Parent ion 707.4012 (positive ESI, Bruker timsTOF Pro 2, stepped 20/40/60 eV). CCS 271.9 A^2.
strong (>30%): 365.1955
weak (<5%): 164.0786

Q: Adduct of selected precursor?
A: [2M+Na]+
Q: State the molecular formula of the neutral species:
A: C19H26N4O2
Q: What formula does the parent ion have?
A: C38H52N8NaO4+
Q: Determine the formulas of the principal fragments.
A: 365.1955 C19H26N4NaO2+
